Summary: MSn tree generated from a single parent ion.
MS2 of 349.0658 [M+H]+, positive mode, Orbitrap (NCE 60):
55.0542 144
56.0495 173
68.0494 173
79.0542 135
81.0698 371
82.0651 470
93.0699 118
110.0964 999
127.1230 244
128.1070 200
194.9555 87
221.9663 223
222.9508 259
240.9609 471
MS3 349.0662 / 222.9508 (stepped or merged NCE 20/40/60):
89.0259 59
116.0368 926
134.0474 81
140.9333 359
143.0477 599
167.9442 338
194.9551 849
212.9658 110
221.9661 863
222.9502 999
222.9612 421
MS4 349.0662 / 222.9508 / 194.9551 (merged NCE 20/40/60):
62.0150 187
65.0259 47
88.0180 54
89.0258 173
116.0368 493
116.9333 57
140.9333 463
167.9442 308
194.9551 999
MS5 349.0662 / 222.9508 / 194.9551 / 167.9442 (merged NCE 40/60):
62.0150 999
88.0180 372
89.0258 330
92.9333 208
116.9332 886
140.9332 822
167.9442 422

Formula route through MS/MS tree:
C15H18BrN4O+, minus C7H14N2 gives C8H4BrN2O+, minus CO gives C7H4BrN2+, minus CHN gives C6H3BrN+
Determine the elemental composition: C15H17BrN4O. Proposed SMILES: O=C(NC1CN2CCC1CC2)c1cc(Br)cc2[nH]cnc12.
